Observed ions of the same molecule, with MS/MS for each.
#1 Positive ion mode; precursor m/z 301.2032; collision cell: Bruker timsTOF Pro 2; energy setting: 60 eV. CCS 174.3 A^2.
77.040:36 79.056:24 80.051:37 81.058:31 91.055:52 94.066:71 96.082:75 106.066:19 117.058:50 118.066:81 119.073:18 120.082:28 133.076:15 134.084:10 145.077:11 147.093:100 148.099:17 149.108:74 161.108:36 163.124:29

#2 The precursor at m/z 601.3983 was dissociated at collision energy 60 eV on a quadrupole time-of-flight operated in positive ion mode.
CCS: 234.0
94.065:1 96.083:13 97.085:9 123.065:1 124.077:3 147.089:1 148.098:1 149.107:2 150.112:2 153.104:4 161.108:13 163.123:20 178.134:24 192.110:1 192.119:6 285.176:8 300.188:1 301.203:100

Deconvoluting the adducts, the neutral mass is 300.1959 from 301.2032 as [M+H]+, 300.1955 from 601.3983 as [2M+H]+.
FORMULA	C17H24N4O
FRAGMENTS	from the [M+H]+ precursor, 149.108 C9H13N2+, 147.093 C9H11N2+, 118.066 C8H8N+, 96.082 C6H10N+, 94.066 C6H8N+
NAME	rac-7-[(1R,5R)-3-azabicyclo[3.2.0]heptane-1-carbonyl]-N,N-dimethyl-5,6,7,8-tetrahydro-2,7-naphthyridin-1-amine
SMILES	CN(C)c1nccc2c1CN(C(=O)C13CCC1CNC3)CC2
